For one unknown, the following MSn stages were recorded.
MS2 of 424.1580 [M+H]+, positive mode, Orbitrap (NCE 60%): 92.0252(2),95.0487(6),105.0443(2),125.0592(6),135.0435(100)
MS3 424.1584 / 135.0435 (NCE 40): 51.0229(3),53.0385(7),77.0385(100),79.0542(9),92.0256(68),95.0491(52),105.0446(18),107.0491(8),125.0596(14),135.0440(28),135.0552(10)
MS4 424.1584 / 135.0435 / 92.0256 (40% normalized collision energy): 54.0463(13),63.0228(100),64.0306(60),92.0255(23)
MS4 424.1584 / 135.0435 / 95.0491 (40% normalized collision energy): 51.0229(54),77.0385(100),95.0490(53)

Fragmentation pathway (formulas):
C24H26NO4S+, minus C16H19NO2S gives C8H7O2+, minus C2H3O gives C6H4O+
C24H26NO4S+, minus C16H19NO2S gives C8H7O2+, minus C2O gives C6H7O+
Formula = C24H25NO4S
Smiles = COc1ccc(C(=O)CC(Sc2ccccc2N)c2ccc(OC)c(OC)c2)cc1
